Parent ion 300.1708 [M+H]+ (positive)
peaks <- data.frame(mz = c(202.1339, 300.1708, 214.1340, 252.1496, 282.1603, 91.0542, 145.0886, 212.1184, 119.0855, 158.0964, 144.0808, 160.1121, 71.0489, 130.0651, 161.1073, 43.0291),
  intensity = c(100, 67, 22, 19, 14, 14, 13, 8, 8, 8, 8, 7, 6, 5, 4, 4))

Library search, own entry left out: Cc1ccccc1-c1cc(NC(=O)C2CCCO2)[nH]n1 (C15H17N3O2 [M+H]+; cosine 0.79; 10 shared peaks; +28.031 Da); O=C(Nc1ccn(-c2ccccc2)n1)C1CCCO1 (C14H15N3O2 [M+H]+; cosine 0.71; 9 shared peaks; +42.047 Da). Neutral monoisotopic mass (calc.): 299.1634. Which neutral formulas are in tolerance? C17H21N3O2 (+0.5 ppm), C10H21N9S (-1.8 ppm), C12H24F3N3S (-2.6 ppm), C14H22FN3O3 (-3.3 ppm), C12H22ClN7 (+3.3 ppm); 11 CHNOPSFCl formulas within 5 ppm. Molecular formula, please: C17H21N3O2. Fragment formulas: 252.1496 C16H18N3+; 214.1340 C13H16N3+; 202.1339 C12H16N3+. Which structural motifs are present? amide; benzene ring; pyrazole. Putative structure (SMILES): Cc1cc(C)c(-c2cc(NC(=O)C3CCOC3)n[nH]2)cc1C. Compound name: N-[3-(2,4,5-trimethylphenyl)-1H-pyrazol-5-yl]oxolane-3-carboxamide. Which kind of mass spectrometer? Orbitrap ID-X, MSn scans merged into one pseudo-MS2. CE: merged NCE 20/30/40/45/60.
